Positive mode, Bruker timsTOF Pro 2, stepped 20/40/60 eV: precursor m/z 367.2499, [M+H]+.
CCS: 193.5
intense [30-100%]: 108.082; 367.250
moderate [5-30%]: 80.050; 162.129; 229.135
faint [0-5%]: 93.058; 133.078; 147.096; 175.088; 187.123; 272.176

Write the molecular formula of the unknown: C22H30N4O
Functional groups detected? amide, pyrazole
Tentative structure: CCn1ccc(CN(C)C(=O)C2C3CCC2(c2ccnn2C2CCC2)C3)c1
Identify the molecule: 1-(1-cyclobutyl-1H-pyrazol-5-yl)-N-[(1-ethyl-1H-pyrrol-3-yl)methyl]-N-methylbicyclo[2.1.1]hexane-5-carboxamide
